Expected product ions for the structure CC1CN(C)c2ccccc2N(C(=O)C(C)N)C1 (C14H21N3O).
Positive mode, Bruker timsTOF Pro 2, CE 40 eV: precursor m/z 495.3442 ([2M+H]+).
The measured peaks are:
above 30% of base peak: 248.176 [C14H22N3O+]	177.138 [C11H17N2+]. 5-30%: 175.125	231.152.
